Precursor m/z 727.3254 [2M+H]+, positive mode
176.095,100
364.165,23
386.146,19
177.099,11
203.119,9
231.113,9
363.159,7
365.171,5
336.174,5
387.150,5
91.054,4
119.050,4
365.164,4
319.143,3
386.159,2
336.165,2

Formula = C21H21N3O3
Precursor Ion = C42H43N6O6+
Fragments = 364.165 C21H22N3O3+, 231.113 C13H15N2O2+, 203.119 C12H15N2O+, 119.050 C8H7O+, 91.054 C7H7+
Groups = lactam; imide; aniline nitrogen; benzene ring
Smiles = O=C1CC(Nc2ccc(N3CCCC3=O)cc2)C(=O)N1Cc1ccccc1
Instrument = Bruker timsTOF Pro 2
Collision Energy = 60 eV
Ccs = 258.3
